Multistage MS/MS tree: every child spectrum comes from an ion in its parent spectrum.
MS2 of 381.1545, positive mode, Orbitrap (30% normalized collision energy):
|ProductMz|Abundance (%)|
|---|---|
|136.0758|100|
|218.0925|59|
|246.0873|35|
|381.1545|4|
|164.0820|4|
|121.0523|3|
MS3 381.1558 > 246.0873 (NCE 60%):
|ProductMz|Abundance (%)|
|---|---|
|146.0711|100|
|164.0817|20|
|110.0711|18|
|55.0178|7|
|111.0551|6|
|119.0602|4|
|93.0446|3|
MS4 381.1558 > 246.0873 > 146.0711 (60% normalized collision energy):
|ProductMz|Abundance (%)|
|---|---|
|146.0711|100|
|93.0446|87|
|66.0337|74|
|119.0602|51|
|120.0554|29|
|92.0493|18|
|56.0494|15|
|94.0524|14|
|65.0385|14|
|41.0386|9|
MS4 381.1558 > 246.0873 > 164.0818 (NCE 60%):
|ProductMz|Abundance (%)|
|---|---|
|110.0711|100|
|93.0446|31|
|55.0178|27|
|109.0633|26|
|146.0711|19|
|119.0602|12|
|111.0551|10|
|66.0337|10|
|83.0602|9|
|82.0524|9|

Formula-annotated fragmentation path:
C20H21N4O4+ -(C8H9NO)-> C12H12N3O3+ -(C4H4O3)-> C8H8N3+
C20H21N4O4+ -(C8H9NO)-> C12H12N3O3+ -(C4H2O2)-> C8H10N3O+
Q: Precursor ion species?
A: [M+H]+
Q: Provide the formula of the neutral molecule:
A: C20H20N4O4
Q: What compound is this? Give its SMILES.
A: COc1ccccc1N1CC(C(=O)N2CCC(=O)Nc3ccncc32)CC1=O
Q: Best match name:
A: 1-(2-methoxyphenyl)-4-{2-oxo-1H,2H,3H,4H,5H-pyrido[3,4-b][1,4]diazepine-5-carbonyl}pyrrolidin-2-one
